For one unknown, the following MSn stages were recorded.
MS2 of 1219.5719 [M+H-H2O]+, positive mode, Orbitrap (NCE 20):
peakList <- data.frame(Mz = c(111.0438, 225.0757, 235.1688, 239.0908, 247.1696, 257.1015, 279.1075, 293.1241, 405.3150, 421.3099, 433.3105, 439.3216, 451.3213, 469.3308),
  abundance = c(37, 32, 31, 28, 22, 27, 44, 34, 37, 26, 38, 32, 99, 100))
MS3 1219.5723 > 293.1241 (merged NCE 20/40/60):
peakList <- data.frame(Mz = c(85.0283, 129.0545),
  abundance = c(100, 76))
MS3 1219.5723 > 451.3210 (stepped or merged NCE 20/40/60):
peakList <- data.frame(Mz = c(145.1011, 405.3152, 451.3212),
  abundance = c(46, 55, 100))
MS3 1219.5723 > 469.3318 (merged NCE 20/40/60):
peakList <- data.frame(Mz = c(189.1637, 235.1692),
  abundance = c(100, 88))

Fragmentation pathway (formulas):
C58H91O27+ -(C46H70O19)-> C12H21O8+
1. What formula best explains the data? C58H92O28
2. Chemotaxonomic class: Lipids and lipid-like molecules > Prenol lipids > Terpene glycosides
3. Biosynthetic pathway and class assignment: Terpenoids; Triterpenoids; Oleanane triterpenoids
4. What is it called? Butyroside C
5. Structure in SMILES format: CC1OC(OC2C(O)COC(OC3C(C)OC(OC4C(OC(=O)C56CCC(C)(C)CC5C5=CCC7C8(C)CC(O)C(OC9OC(C(=O)O)C(O)C(O)C9O)C(C)(CO)C8C(O)CC7(C)C5(C)CC6)OCC(O)C4O)C(O)C3O)C2O)C(O)C(O)C1O
6. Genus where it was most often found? Mimusops
